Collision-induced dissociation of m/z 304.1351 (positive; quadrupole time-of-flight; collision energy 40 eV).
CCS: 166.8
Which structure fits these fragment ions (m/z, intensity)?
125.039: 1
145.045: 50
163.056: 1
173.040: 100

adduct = [M+H]+
formula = C17H18FNO3
smiles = COC1CC(CO)N(C(=O)c2ccc(F)c3ccccc23)C1
